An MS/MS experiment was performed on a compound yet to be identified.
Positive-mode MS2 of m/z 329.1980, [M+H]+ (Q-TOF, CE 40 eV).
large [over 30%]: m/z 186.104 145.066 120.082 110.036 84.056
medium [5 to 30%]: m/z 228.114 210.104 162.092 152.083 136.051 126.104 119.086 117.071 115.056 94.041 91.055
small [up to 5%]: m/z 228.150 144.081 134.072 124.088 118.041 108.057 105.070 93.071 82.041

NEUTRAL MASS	328.1899
PRECURSOR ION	C18H25N4O2+
FORMULA	C18H24N4O2
GROUPS	amide, benzene ring, pyrazole
SMILES	CC(=O)NC(CC(=O)Nc1ccnn1C(C)C)c1ccc(C)cc1
